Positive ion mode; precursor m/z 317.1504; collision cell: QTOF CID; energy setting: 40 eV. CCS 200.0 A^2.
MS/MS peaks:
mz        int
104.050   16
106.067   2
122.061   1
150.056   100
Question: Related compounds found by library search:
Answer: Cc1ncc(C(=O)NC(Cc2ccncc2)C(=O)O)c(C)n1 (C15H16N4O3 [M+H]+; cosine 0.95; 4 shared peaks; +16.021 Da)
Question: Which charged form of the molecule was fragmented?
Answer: [M+H]+
Question: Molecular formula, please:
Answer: C17H20N2O4
Question: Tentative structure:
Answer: c1cc(CC(NC(=O)C23CC2COC32CCC2)C(=O)O)ccn1
